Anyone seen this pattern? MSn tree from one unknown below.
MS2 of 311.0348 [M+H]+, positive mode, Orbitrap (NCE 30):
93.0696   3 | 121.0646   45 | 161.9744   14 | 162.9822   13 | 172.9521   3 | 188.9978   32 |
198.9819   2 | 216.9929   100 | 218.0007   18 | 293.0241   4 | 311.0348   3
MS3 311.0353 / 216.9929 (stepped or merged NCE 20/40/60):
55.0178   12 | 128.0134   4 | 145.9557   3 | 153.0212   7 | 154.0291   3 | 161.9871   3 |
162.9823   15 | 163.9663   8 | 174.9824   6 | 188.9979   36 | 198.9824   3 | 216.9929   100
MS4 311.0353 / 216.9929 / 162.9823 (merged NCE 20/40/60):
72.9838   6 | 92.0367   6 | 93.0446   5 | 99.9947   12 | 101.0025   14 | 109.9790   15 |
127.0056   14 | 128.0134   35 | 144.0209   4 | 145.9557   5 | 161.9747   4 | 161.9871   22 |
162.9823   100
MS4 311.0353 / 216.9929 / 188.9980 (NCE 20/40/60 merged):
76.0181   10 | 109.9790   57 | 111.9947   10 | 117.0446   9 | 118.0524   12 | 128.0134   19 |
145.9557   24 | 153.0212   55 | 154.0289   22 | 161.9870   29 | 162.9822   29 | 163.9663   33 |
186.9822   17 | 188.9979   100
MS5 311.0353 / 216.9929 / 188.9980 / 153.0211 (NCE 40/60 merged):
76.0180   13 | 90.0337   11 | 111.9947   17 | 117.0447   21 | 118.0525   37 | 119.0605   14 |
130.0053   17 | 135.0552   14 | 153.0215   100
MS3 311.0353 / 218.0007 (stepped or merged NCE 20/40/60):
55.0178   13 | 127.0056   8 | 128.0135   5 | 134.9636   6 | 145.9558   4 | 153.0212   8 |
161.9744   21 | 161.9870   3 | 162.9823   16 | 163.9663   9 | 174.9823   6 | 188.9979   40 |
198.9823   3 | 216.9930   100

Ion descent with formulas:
C14H13Cl2N2O2+, minus C6H6O gives C8H7Cl2N2O+, minus C3H2O gives C5H5Cl2N2+
C14H13Cl2N2O2+, minus C6H6O gives C8H7Cl2N2O+, minus CO gives C7H7Cl2N2+, minus ClH gives C7H6ClN2+
Formula: C14H12Cl2N2O2
Smiles: CC(Oc1ccccc1)C(=O)Nc1ncc(Cl)cc1Cl
